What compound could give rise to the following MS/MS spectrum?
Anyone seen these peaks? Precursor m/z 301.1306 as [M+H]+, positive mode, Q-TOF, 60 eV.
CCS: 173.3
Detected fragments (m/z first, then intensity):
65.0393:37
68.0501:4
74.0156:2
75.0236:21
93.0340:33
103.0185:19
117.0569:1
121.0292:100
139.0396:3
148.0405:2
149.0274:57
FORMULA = C15H16N4O3
SMILES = c1c(CN(C(=O)c2ccc(C(=O)O)cc2)C2CC2)nnn1C
